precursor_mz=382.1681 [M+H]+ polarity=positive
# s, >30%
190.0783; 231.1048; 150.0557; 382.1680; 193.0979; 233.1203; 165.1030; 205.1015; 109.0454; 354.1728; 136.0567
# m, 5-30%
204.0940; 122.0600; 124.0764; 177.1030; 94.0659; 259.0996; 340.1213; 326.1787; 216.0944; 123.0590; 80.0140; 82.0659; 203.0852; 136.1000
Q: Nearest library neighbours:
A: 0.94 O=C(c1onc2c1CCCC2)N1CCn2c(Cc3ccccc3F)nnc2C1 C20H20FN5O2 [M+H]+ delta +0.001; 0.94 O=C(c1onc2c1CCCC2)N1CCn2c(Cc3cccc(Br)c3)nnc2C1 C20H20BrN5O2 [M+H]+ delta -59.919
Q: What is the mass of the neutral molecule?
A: 381.1601
Q: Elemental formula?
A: C20H20FN5O2
Q: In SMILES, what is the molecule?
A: C1c2nnc(Cc3cccc(F)c3)n2CCN1C(=O)c1onc2c1CCCC2
Q: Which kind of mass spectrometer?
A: Bruker timsTOF Pro 2
Q: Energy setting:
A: 40 eV
Q: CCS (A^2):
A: 198.2
